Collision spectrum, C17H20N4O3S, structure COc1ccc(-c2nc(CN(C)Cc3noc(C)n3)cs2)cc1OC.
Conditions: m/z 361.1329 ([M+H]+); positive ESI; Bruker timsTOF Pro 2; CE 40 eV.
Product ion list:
m/z 234.059 I 1.00; m/z 164.072 I 0.35; m/z 203.041 I 0.05; m/z 219.036 I 0.04; m/z 70.996 I 0.04; m/z 163.064 I 0.02
Collision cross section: 183.6
